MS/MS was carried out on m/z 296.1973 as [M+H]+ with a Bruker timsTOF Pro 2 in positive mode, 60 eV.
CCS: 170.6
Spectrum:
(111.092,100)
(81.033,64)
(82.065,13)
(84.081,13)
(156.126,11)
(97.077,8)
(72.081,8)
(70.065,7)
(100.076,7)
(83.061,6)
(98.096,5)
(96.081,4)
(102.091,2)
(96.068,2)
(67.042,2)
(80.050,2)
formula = C15H25N3O3
groups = amide, alcohol, tertiary amine, piperazine, furan
smiles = C(C(=O)NCc1ccco1)N1CCN(CC(C)O)C(C)C1
